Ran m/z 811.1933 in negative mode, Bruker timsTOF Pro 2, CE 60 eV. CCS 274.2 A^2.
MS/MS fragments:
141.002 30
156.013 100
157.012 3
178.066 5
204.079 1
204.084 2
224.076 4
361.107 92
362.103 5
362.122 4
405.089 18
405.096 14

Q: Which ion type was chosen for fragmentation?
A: [2M-H]-
Q: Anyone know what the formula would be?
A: C19H19FN2O5S
Q: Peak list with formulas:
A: 156.013 C6H6NO2S-, 141.002 C6H5O2S-
Q: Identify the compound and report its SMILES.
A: C(=O)(Nc1ccc(F)cc1)C1CCN(S(=O)(=O)c2ccc(C(=O)O)cc2)CC1
